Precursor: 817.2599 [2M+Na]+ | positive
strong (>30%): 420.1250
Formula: C20H17F2N5O2
Instrument: Bruker timsTOF Pro 2
Collision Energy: 20 eV
Ccs: 260.2
